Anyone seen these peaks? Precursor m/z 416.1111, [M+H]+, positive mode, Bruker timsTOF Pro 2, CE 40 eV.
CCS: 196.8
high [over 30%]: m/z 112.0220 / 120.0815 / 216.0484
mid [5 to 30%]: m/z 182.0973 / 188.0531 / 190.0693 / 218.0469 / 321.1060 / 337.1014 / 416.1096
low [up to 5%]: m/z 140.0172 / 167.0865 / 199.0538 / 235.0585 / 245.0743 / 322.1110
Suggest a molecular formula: C20H21N3O3S2
Enter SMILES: CNS(=O)(=O)c1ccc(CNC(=O)c2sc(Cc3ccccc3)nc2C)cc1
Best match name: 2-benzyl-4-methyl-N-{[4-(methylsulfamoyl)phenyl]methyl}-1,3-thiazole-5-carboxamide
